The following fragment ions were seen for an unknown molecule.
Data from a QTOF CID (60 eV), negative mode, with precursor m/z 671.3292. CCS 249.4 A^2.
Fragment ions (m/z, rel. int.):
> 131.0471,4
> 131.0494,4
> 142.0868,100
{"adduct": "[2M-H]-", "formula": "C17H24N2O5", "smiles": "C1CN(C(=O)NCCOc2ccc(OC)cc2)CCC1(C)C(=O)O"}
